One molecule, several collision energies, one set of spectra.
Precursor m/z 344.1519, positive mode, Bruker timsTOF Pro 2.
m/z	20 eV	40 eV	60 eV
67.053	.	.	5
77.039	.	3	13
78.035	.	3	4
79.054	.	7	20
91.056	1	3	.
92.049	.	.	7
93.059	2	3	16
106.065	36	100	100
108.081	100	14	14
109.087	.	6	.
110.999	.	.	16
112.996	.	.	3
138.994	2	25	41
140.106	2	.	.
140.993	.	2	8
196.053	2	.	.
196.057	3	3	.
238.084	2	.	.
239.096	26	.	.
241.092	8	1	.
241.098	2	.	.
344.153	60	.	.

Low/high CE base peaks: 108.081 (C7H10N+) / 106.065 (C7H8N+).
Q: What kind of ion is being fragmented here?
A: [M+H]+
Q: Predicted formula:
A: C19H22ClN3O
Q: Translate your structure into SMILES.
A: C1CN(Cc2cccnc2C)CCCN1C(=O)c1ccccc1Cl
Q: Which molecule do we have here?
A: 1-(2-chlorobenzoyl)-4-[(2-methylpyridin-3-yl)methyl]-1,4-diazepane
